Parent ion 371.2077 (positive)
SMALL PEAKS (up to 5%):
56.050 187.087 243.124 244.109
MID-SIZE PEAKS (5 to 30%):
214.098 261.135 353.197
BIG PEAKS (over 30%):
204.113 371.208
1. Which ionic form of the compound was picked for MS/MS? [M+H]+
2. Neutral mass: 370.2005
3. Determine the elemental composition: C20H26N4O3
4. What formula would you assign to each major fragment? 353.197 C20H25N4O2+; 261.135 C13H17N4O2+; 214.098 C12H12N3O+; 204.113 C11H14N3O+
5. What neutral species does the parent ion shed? H2O (water) to 353.197
6. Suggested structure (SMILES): Cc1c(NC(=O)CNC(=O)C2CCCCC2)c(=O)n(-c2ccccc2)n1C
7. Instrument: Orbitrap ID-X
8. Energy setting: NCE 20
